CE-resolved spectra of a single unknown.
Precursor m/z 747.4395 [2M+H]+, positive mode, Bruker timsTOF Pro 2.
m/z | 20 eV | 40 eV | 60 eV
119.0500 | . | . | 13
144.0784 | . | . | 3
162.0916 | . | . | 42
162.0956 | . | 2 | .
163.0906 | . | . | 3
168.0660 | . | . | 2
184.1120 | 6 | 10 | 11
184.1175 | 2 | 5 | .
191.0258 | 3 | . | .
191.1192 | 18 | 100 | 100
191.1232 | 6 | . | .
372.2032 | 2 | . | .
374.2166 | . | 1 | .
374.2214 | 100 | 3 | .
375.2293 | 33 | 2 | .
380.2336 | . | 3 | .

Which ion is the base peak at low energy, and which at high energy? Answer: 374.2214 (C24H28N3O+) and 191.1192 (C11H15N2O+), respectively.
Question: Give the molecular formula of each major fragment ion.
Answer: 374.2214 C24H28N3O+; 191.1192 C11H15N2O+; 184.1120 C13H14N+; 162.0916 C10H12NO+; 119.0500 C8H7O+
Question: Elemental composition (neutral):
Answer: C24H27N3O
Question: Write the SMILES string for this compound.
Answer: Cc1[nH]c2ccccc2c1C1=CCN(Cc2cccc(C(=O)N(C)C)c2)CC1
Question: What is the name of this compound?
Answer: N,N-dimethyl-3-{[4-(2-methyl-1H-indol-3-yl)-1,2,3,6-tetrahydropyridin-1-yl]methyl}benzamide
